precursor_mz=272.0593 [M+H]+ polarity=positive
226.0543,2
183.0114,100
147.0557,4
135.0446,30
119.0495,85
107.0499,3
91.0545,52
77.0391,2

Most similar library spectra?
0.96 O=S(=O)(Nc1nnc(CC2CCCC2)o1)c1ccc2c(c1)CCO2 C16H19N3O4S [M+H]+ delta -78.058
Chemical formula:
C11H13NO5S
For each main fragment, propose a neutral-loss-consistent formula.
183.0114 C8H7O3S+; 119.0495 C8H7O+; 107.0499 C7H7O+; 91.0545 C7H7+
Determine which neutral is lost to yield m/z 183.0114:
C3H7NO2
Substructure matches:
carboxylic acid; sulfonamide; benzene ring
Suggested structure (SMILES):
CN(CC(=O)O)S(=O)(=O)c1ccc2c(c1)CCO2
Which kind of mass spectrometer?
Bruker timsTOF Pro 2
Collision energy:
stepped 20/40/60 eV
CCS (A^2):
155.0
